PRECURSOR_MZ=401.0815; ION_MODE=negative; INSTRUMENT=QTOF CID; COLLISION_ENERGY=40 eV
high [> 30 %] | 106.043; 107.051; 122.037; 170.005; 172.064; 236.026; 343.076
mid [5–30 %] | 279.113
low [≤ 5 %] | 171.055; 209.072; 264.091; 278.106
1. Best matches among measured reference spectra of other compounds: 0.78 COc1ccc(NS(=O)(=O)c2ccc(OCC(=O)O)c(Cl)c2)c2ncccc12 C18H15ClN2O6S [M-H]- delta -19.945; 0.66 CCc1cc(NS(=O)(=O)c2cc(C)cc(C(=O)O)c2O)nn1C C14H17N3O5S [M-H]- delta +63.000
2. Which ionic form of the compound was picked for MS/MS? [M-H]-
3. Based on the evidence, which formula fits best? C19H18N2O6S
4. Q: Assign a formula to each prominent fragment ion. 343.076 C17H15N2O4S-, 170.005 C7H6O3S-, 122.037 C7H6O2-, 107.051 C7H7O-, 106.043 C7H6O-
5. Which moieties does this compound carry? carboxylic acid; aniline nitrogen; sulfonamide; benzene ring
6. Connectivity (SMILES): Cc1cc(S(=O)(=O)Nc2ccc3oc(C4CC4)nc3c2)ccc1OCC(=O)O
